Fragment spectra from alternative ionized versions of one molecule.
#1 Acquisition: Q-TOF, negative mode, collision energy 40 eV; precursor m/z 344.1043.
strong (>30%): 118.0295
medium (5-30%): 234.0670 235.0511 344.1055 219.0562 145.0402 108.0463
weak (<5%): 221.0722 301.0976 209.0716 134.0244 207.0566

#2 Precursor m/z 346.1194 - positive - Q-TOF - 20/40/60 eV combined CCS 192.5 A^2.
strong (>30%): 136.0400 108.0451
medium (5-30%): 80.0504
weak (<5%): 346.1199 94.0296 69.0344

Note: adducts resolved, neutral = 345.1116 from 344.1043 as [M-H]-, 345.1121 from 346.1194 as [M+H]+.
{"formula": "C20H15N3O3", "fragments": "from the [M-H]- precursor, 235.0511 C14H7N2O2-; 221.0722 C14H9N2O-; 219.0562 C14H7N2O-; 118.0295 C7H4NO-; 108.0463 C6H6NO-", "smiles": "N#Cc1ccc(Oc2cccc(NC(=O)c3ncoc3C3CC3)c2)cc1", "name": "N-[3-(4-cyanophenoxy)phenyl]-5-cyclopropyl-1,3-oxazole-4-carboxamide"}
